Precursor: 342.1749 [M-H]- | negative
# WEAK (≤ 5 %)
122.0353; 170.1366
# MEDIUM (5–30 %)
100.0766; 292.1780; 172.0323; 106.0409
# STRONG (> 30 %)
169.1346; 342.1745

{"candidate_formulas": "C15H23F2N5O2 (+0.6 ppm), C18H22FN5O (+3.9 ppm), C10H26FN7O3S (+5.8 ppm), C13H29NO9 (-6.0 ppm), C15H28F3NO2S (+8.4 ppm); 36 CHNOPSFCl formulas within 10 ppm", "formula": "C15H23F2N5O2", "fragments": "292.1780 C14H22N5O2-, 172.0323 C6H4F2N3O-, 169.1346 C9H17N2O-, 106.0409 C5H4N3-, 100.0766 C5H10NO-", "groups": "amide, urea, piperazine, imidazole", "smiles": "C(NC(=O)N1CCN(C(=O)C(C)(C)C)CC1)c1nccn1C(F)F", "instrument": "Bruker timsTOF Pro 2", "collision_energy": "stepped 20/40/60 eV", "ccs": "184.0"}
